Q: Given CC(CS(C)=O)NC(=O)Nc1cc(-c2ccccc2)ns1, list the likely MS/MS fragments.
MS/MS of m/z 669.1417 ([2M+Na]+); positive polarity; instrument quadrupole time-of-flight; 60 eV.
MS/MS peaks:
144.046 999 C4H11NNaOS+
80.047 147 C3H7NNa+
170.030 135
170.025 99 C5H9NNaO2S+
127.074 65
